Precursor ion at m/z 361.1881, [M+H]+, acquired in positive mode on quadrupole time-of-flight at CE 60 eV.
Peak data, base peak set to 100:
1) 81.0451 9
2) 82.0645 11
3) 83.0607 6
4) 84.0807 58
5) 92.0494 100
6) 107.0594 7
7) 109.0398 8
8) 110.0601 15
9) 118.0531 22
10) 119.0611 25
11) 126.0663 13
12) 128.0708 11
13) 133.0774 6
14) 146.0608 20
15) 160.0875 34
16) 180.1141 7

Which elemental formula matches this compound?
C18H24N4O4
Enter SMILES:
CC1NC(C(=O)N2CCC(OCCO)CC2)=NN(c2ccccc2)C1=O
